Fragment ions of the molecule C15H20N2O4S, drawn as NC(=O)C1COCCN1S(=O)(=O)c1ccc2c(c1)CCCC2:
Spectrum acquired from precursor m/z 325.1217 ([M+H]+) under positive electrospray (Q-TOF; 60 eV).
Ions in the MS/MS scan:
          Product m/z    Relative intensity                   Ion
               91.055                   100                 C7H7+
              103.054                     5                 C8H7+
              115.054                    14                 C9H7+
              116.062                    30                 C9H8+
              128.062                     4
              129.070                    19                C10H9+
              131.086                    25               C10H11+
